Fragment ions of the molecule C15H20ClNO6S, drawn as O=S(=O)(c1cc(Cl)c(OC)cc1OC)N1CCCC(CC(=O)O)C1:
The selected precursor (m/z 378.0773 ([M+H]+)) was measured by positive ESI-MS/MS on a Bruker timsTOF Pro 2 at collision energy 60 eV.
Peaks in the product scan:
#MZ,Abundance
77.040,45
108.058,21
109.029,41
111.000,54
112.980,34
113.016,16
123.045,14
124.052,100
125.988,72
128.004,12
140.974,84
141.011,21
143.998,42
155.998,89
159.021,89
187.017,18
Collision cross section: 180.9
